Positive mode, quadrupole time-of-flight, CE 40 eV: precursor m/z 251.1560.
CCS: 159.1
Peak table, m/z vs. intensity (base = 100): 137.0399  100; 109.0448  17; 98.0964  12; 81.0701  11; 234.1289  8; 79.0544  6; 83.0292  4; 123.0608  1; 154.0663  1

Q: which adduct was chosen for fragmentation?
[M+H]+
Key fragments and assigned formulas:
234.1289 C14H17FNO+; 137.0399 C8H6FO+; 109.0448 C7H6F+; 98.0964 C6H12N+; 81.0701 C6H9+
Determine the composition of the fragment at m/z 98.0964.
C6H12N+
Determine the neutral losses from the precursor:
H3N (ammonia) to 234.1289
Which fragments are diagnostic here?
109.0448 = fluorobenzyl
Which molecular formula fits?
C14H19FN2O
Calc. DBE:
6
What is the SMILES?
O=C(NCC1CCCCN1)c1ccc(C)cc1F
